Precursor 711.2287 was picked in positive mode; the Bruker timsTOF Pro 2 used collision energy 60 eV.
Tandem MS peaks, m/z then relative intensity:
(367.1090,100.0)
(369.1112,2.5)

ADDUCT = [2M+Na]+
FORMULA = C18H20N2O3S
